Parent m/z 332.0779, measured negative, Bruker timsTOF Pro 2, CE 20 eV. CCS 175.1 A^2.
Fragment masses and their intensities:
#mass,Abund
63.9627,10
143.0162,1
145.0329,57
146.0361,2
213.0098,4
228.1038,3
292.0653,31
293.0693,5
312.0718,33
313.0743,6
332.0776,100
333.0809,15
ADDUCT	[M-H]-
NEUTRAL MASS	333.0846
PRECURSOR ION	C14H16F2NO4S-
FRAGMENTS	312.0718 C14H15FNO4S-; 292.0653 C14H14NO4S-; 213.0098 C8H7NO4S-; 145.0329 C6H9O2S-; 63.9627 O2S-
NEUTRAL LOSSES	FH (hydrogen fluoride) to 312.0718
FORMULA	C14H17F2NO4S
RDBE	6
GROUPS	sulfonamide, benzene ring
SMILES	O=S(=O)(CC(F)(F)CC1CC1)NCc1ccc2c(c1)OCO2
